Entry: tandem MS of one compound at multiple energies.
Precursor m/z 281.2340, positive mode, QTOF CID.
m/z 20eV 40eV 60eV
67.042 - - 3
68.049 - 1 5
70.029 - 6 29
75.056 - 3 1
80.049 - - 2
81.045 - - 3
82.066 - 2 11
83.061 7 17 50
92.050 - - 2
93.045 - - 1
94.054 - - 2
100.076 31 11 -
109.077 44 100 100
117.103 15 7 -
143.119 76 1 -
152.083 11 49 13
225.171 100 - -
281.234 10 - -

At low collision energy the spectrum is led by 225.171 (C11H21N4O+); at high energy, 109.077 (C6H9N2+) takes over.
Precursor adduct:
[M+H]+
Fragment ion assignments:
225.171 C11H21N4O+; 152.083 C7H10N3O+; 143.119 C7H15N2O+; 117.103 C5H13N2O+; 109.077 C6H9N2+; 100.076 C5H10NO+; 83.061 C4H7N2+; 82.066 C5H8N+
What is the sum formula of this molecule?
C15H28N4O
Connectivity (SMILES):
Cc1nn(C(C)(C)C)cc1C(C)NC(=O)N(C)C(C)C
